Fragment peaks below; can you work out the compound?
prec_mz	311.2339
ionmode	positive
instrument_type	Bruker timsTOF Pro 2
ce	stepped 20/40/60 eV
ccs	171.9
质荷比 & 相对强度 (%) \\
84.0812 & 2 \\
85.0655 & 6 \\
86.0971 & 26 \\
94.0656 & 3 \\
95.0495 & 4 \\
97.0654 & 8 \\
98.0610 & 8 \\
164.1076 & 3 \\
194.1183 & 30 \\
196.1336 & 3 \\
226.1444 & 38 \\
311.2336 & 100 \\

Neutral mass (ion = [M+H]+): 311.2339 - 1.0073 = 310.2266 Da.
10 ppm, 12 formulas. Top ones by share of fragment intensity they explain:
C10H30N8OS +1.0 ppm, 80%
C17H30N2O3 +3.2 ppm, 100%
C10H27FN8O2 +8.1 ppm, 80%
Looks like C17H30N2O3 is the answer: fragments fit, +3.2 ppm, RDBE 4.
Fragment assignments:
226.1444 C12H20NO3+, loss of piperidine (C5H11N)
194.1183 C11H16NO2+, loss of C6H15NO
164.1076 C10H14NO+, loss of C7H17NO2
98.0610 C5H8NO+, loss of C12H23NO2
97.0654 C6H9O+, loss of C11H22N2O2
95.0495 C6H7O+, loss of C11H24N2O2
86.0971 C5H12N+, loss of C12H19NO3
85.0655 C5H9O+, loss of C12H22N2O2
Rough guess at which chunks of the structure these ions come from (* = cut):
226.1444 *C1(CNC(=O)C(OC)C2CC2)CCOCC1
194.1183 *C(C(=O)NCC1(*)CCOCC1)C1CC1
98.0610 *NC(=O)C(*)C1CC1
97.0654 *CC1(*)CCOCC1
We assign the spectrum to 2-cyclopropyl-2-methoxy-N-{[4-(piperidin-1-yl)oxan-4-yl]methyl}acetamide, formula C17H30N2O3, SMILES COC(C(=O)NCC1(N2CCCCC2)CCOCC1)C1CC1.
